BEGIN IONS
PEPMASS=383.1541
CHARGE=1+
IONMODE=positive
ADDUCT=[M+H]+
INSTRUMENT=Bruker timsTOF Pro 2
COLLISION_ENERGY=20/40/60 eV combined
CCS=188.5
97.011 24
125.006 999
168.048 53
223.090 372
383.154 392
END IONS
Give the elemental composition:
C20H22N4O2S
What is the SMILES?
Cc1ccc(C(=O)N2CCN(Cc3nc4ccccc4c(=O)n3C)CC2)s1
Exam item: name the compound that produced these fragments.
3-methyl-2-{[4-(5-methylthiophene-2-carbonyl)piperazin-1-yl]methyl}-3,4-dihydroquinazolin-4-one
